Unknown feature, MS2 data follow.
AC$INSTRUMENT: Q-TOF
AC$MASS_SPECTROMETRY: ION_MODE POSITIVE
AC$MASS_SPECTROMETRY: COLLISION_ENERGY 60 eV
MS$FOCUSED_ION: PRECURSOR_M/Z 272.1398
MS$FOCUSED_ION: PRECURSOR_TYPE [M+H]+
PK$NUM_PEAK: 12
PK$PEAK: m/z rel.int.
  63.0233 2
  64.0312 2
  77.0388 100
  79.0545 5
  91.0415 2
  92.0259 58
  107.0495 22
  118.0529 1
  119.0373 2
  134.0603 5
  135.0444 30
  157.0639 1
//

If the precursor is [M+H]+, then M = 272.1398 - 1.0073 = 271.1325 Da.
Within 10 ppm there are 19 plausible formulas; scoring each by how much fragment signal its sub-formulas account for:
C8H17N9S -0.9 ppm, 100%
C15H17N3O2 +1.6 ppm, 100%
C12H18FN3O3 -2.6 ppm, 100%
C13H22NO3P -4.5 ppm, 100%
C10H18ClN7 +4.8 ppm, 100%
The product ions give C15H17N3O2 and C8H17N9S the same support; formula: C15H17N3O2 (+1.6 ppm, RDBE 9).
Product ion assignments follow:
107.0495 C7H7O+, loss of C8H11N3O
92.0259 C4H2N3+, loss of C11H16O2
79.0545 C6H7+, loss of C9H11N3O2
77.0388 C6H5+, loss of C9H13N3O2; phenyl
Structural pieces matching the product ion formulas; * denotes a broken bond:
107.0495 *c1ccc(OC)cc1
79.0545 *c1ccc(*)cc1
77.0388 *c1ccc(*)cc1
Result: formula C15H17N3O2, SMILES COc1ccc(-c2nc(C#N)c(NCC(C)C)o2)cc1
